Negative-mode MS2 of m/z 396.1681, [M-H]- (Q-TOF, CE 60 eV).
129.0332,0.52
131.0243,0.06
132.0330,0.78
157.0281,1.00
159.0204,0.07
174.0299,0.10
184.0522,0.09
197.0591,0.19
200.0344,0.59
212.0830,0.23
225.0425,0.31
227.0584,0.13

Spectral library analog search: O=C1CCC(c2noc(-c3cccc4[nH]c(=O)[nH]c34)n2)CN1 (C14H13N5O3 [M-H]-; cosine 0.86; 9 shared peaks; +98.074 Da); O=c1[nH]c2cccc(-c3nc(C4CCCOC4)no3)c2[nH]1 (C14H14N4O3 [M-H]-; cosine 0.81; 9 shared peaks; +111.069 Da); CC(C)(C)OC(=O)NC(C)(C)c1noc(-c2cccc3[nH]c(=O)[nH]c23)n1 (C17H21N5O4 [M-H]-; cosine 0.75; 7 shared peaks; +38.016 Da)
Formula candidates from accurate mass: C14H28ClF4N3O3 (-0.4 ppm), C20H23N5O4 (+0.9 ppm), C17H30ClF2N3OS (-3.1 ppm), C15H32ClN5OS2 (+4.3 ppm); 86 CHNOPSFCl formulas within 10 ppm
Which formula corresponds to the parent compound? C20H23N5O4
Annotate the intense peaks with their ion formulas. 227.0584 C11H7N4O2-; 225.0425 C11H5N4O2-; 159.0204 C8H3N2O2-; 131.0243 C7H3N2O-
Putative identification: 4-(3-{1-[(oxan-4-yl)methyl]-6-oxopiperidin-3-yl}-1,2,4-oxadiazol-5-yl)-2,3-dihydro-1H-1,3-benzodiazol-2-one
SMILES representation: O=C1CCC(c2noc(-c3cccc4[nH]c(=O)[nH]c34)n2)CN1CC1CCOCC1
